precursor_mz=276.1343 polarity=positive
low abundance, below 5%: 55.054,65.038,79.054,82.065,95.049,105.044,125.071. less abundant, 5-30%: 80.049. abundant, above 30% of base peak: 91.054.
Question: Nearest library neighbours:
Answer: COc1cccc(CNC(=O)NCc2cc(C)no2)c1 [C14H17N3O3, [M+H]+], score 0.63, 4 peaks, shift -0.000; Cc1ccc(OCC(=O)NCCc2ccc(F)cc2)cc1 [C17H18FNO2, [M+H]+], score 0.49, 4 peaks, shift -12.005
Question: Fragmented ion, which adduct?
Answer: [M+H]+
Question: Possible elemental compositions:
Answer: C14H17N3O3 (+0.1 ppm), C12H19F2N3S (+0.9 ppm), C9H18ClN7O (+3.2 ppm); 10 CHNOPSFCl formulas within 5 ppm
Question: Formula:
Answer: C14H17N3O3
Question: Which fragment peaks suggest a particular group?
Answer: 91.054 = benzyl/tropylium
Question: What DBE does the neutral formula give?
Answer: 8
Question: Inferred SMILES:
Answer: NC(=O)C1CCC2CN1C(=O)N2OCc1ccccc1
Question: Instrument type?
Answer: Orbitrap ID-X
Question: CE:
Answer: NCE 60
